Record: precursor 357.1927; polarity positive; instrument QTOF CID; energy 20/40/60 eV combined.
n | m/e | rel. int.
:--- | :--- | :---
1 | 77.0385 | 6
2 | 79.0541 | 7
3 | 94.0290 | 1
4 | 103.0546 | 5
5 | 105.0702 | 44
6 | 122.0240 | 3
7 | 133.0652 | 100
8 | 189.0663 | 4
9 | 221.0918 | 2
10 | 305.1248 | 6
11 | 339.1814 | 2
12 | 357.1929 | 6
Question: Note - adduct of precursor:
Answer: [M+H]+
Question: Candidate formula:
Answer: C19H24N4O3
Question: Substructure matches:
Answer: amide; lactam; benzene ring
Question: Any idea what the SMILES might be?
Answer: Cc1noc(CN2CCCCC(NC(=O)c3cccc(C)c3C)C2=O)n1
